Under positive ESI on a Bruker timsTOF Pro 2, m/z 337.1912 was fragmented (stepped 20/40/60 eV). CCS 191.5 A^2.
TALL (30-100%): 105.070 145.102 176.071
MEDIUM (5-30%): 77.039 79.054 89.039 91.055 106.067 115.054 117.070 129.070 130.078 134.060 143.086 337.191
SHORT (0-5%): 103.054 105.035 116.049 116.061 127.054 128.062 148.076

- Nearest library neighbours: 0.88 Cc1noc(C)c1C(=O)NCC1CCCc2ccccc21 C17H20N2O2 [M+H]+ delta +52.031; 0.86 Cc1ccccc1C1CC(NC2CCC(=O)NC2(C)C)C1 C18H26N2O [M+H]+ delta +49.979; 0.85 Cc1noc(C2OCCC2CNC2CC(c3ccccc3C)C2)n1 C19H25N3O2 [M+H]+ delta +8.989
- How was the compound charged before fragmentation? [M+H]+
- Identify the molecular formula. C21H24N2O2
- Peak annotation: 176.071 C10H10NO2+; 145.102 C11H13+; 130.078 C10H10+; 106.067 C7H8N+; 105.070 C8H9+
- List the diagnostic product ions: 91.055 = benzyl/tropylium
- Which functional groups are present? amide, benzene ring
- SMILES: CC(=O)NCc1ccc(C(=O)NC(c2ccc(C)cc2)C2CC2)cc1
